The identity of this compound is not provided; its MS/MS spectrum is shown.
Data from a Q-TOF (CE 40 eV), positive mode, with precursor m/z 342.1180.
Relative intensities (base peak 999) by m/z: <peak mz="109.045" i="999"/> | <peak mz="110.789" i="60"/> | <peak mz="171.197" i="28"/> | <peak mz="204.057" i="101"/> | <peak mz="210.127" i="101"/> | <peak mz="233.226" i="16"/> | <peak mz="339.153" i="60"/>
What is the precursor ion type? [M+NH4]+
Determine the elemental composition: C16H17FO4S
Which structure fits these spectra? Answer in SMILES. O=S(=O)(Cc1ccccc1F)c1cc(OC)c(OC)cc1C
Identity: 1-[(2-fluorophenyl)methanesulfonyl]-4,5-dimethoxy-2-methylbenzene
